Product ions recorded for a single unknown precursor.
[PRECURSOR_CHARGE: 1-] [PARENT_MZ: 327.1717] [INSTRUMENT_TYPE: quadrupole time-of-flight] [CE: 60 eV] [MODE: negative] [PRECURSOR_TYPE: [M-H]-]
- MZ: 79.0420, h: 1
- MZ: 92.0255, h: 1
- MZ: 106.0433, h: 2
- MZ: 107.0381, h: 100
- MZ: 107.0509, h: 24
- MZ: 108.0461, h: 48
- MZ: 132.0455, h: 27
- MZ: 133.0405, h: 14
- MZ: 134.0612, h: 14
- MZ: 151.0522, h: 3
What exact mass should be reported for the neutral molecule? 328.1787. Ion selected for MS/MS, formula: C19H23N2O3-. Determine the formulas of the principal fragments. 132.0455 C8H6NO-; 108.0461 C6H6NO-; 107.0381 C6H5NO-. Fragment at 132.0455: C8H6NO-. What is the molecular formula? C19H24N2O3. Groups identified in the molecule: amide; benzene ring; pyridine. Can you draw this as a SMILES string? C(NC(=O)c1c[nH]c(C)cc1=O)c1ccc(C)cc1OC(C)CC.
